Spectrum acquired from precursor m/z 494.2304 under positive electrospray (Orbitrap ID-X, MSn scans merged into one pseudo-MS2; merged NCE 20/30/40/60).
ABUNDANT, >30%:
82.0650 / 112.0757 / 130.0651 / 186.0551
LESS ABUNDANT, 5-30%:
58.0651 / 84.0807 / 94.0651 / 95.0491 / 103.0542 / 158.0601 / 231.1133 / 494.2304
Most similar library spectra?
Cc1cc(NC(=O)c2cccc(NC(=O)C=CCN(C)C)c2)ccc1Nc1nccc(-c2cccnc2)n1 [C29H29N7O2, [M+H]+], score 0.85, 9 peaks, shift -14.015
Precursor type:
[M+H]+
What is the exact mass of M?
493.2226
Candidate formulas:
C28H27N7O2 (+1.0 ppm), C19H33ClF5N5O2 (-2.4 ppm), C18H34F3N3O9 (-3.2 ppm); 109 CHNOPSFCl formulas within 5 ppm
Formula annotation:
C28H27N7O2
Any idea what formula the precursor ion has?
C28H28N7O2+
Annotated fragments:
186.0551 C11H8NO2+; 130.0651 C9H8N+; 112.0757 C6H10NO+
Canonical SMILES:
CN(C)CC=CC(=O)Nc1cccc(C(=O)Nc2ccc(Nc3nccc(-c4cccnc4)n3)cc2)c1
Compound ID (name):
JNK-IN-7
